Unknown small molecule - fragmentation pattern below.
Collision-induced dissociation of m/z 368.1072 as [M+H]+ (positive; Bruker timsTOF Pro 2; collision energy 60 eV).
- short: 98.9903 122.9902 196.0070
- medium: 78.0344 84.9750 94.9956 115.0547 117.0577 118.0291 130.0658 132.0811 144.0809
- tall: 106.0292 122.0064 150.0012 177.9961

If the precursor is [M+H]+, then M = 368.1072 - 1.0073 = 367.0999 Da.
117 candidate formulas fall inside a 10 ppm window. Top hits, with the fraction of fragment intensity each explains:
C16H18FN3O4S -0.8 ppm, 97%
C10H19FN7O3PS +2.0 ppm, 99%
C19H17N3O3S +2.3 ppm, 97%
C18H22ClNO3S -2.6 ppm, 98%
Equal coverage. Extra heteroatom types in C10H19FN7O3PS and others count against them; C19H17N3O3S stands (+2.3 ppm, RDBE 13).
Product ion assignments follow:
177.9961 C8H4NO2S+, loss of C11H14N2O
150.0012 C7H4NOS+, loss of C12H14N2O2
132.0811 C9H10N+, loss of C10H8N2O3S
122.0064 C6H4NS+, loss of C13H14N2O3
117.0577 C8H7N+, loss of C11H11N2O3S
Annotated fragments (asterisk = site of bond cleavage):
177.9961 *C(=O)c1csc(-c2ccoc2)n1
150.0012 *c1csc(-c2ccoc2)n1
132.0811 *c1cccc2c1CCN(*)C2
Our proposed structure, CC(=O)Nc1cccc2c1CCN(C(=O)c1csc(-c3ccoc3)n1)C2, matches the formula C19H17N3O3S.
